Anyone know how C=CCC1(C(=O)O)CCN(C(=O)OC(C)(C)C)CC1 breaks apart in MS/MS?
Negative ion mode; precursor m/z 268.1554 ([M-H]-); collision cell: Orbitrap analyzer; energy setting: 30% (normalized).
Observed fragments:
{"ms2": [[57.034,15,"C3H5O-"],[73.065,85,"C4H9O-"],[168.103,72,"C9H14NO2-"],[268.155,100,"C14H22NO4-"]]}
